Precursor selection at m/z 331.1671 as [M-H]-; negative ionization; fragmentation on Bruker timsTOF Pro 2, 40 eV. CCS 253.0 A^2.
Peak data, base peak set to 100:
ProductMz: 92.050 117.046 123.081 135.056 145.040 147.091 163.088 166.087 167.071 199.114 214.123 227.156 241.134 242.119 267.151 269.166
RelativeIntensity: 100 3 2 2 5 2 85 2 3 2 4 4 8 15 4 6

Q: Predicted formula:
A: C18H24N2O4
Q: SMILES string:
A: CCNC(=O)c1ccccc1NC(=O)CC1(C(=O)O)CCCCC1
Q: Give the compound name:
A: 1-({[2-(ethylcarbamoyl)phenyl]carbamoyl}methyl)cyclohexane-1-carboxylic acid
